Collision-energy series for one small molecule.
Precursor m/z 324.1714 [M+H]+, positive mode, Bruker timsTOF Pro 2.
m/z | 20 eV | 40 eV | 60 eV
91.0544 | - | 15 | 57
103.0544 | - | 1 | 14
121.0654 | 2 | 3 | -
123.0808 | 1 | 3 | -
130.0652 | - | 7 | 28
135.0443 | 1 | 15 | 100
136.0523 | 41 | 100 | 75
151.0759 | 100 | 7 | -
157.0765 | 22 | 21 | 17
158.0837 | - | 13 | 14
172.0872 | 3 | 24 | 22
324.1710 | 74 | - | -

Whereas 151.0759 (C9H11O2+) is the most intense fragment under gentle conditions, 135.0443 (C8H7O2+) prevails under harsh ones.
{"fragments": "172.0872 C10H10N3+, 158.0837 C10H10N2+, 157.0765 C10H9N2+, 151.0759 C9H11O2+, 135.0443 C8H7O2+, 130.0652 C9H8N+, 103.0544 C8H7+, 91.0544 C7H7+", "formula": "C19H21N3O2", "smiles": "COc1cccc(CNCc2ccc(-n3ccnc3)cc2)c1OC", "name": "[(2,3-dimethoxyphenyl)methyl]({[4-(1H-imidazol-1-yl)phenyl]methyl})amine"}
